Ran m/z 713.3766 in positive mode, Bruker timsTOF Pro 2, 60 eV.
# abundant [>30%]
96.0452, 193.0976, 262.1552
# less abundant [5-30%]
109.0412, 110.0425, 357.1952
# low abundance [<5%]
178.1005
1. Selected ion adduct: [2M+H]+
2. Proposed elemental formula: C19H24N4O3
3. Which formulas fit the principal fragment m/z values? 262.1552 C14H20N3O2+, 193.0976 C10H13N2O2+, 109.0412 C5H5N2O+, 96.0452 C5H6NO+
4. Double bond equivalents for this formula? 10
5. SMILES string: Cc1c(C(=O)N2CCC(Oc3ccncc3)C2)cnn1C1CCOCC1
